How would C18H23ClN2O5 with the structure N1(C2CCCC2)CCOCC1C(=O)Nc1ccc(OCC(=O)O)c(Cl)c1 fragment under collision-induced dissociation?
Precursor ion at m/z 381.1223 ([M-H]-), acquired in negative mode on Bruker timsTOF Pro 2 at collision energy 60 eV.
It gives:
140.998|1.00,
167.986|0.30,
323.107|0.11,
323.115|0.32
